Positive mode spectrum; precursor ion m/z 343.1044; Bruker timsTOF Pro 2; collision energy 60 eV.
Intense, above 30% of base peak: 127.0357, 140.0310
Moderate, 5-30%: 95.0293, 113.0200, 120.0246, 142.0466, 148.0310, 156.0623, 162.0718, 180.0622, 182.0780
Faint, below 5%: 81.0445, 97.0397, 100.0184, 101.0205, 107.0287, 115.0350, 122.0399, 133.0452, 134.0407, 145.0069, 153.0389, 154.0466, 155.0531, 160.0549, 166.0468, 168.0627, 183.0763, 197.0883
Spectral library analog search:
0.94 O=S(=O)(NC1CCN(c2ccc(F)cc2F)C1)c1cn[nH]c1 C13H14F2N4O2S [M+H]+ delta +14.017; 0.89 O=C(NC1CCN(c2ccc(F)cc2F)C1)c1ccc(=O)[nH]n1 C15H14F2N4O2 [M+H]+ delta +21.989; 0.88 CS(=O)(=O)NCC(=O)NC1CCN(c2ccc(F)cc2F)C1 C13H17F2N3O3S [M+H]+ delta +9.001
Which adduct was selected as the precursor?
[M+H]+
Molecular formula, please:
C14H16F2N4O2S
Product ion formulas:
140.0310 C7H4F2N+; 127.0357 C7H5F2+; 113.0200 C6H3F2+
Calc. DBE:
8
Propose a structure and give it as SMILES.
Cn1cc(S(=O)(=O)NC2CCN(c3ccc(F)cc3F)C2)cn1
